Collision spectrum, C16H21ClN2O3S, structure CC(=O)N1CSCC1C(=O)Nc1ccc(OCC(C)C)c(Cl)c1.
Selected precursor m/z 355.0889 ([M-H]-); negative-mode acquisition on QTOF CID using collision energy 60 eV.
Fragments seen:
strong (>30%): 140.9984 167.9858 [C7H3ClNO2-]
medium (5-30%): 132.0085 [C7H2NO2-]
weak (<5%): 84.9746 [C3HOS-] 210.0209
CCS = 201.0
